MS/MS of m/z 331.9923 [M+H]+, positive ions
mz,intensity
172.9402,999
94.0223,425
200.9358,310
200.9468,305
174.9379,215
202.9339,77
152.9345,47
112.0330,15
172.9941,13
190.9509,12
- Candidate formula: C12H11BrFNO4
- Annotation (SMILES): O=C(O)C1COCCN1C(=O)c1cc(F)ccc1Br
- Instrument: Bruker timsTOF Pro 2
- CE: 60 eV
- CCS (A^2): 157.8
